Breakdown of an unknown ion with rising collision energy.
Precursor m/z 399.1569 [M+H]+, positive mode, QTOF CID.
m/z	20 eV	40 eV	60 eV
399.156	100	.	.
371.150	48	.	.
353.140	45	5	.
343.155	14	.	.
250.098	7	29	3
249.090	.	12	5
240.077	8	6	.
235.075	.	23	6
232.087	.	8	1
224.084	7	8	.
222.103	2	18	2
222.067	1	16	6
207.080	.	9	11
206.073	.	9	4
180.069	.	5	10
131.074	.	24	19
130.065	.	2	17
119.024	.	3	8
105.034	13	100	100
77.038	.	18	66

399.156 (C22H19N6O2+) dominates at low energy and 105.034 (C7H5O+) at high energy.
What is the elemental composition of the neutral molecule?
C22H18N6O2
Q: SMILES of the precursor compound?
Cc1cccc(-n2cc(C(=O)Nc3ccc(NC(=O)c4ccccc4)nc3)nn2)c1
